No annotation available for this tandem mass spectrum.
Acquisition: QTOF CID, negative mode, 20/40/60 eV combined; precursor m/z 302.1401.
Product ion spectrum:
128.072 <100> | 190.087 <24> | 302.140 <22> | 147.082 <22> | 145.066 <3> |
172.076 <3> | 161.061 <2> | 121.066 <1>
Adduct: [M-H]-
Neutral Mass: 303.1471
Fragments: 190.087 C11H12NO2-; 147.082 C10H11O-; 128.072 C6H10NO2-
Formula: C17H21NO4
Rdbe: 8
Groups: carboxylic acid, amide, benzene ring
Name: 2-[1-(5,6-dimethyl-2,3-dihydro-1-benzofuran-3-amido)cyclobutyl]acetic acid
Smiles: Cc1cc2c(cc1C)C(C(=O)NC1(CC(=O)O)CCC1)CO2
